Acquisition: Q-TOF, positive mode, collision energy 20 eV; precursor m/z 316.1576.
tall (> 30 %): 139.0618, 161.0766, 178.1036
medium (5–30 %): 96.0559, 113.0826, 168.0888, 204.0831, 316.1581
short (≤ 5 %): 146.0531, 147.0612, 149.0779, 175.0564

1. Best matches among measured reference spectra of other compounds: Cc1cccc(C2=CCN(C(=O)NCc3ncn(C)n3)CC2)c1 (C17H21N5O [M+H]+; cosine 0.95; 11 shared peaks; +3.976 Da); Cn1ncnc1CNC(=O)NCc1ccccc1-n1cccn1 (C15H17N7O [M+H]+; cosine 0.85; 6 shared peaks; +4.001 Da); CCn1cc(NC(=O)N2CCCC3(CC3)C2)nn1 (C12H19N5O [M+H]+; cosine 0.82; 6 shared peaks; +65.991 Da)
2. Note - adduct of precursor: [M+H]+
3. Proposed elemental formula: C16H18FN5O
4. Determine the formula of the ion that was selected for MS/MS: C16H19FN5O+
5. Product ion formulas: 178.1036 C11H13FN+; 161.0766 C11H10F+; 139.0618 C5H7N4O+
6. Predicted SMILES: Cn1cnc(CNC(=O)N2CC=C(c3ccc(F)cc3)CC2)n1
7. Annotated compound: 4-(4-fluorophenyl)-N-[(1-methyl-1H-1,2,4-triazol-3-yl)methyl]-1,2,3,6-tetrahydropyridine-1-carboxamide
